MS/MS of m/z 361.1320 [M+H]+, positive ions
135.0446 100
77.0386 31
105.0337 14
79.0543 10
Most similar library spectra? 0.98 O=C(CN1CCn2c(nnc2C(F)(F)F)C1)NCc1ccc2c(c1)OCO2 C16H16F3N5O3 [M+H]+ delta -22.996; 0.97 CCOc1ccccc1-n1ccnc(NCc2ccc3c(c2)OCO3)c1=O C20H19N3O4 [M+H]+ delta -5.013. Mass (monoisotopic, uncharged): 360.1241. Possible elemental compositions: C19H21ClN2O3 (+1.8 ppm), C9H22ClFN8O2S (-3.3 ppm), C17H17F5N2O (-3.8 ppm); 99 CHNOPSFCl formulas within 10 ppm. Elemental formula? C19H21ClN2O3. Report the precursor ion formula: C19H22ClN2O3+. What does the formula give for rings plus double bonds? 10. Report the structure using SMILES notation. CCN(CC(=O)NCc1ccc(Cl)cc1)Cc1ccc2c(c1)OCO2. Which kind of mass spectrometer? Bruker timsTOF Pro 2. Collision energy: 60 eV. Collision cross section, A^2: 186.1.
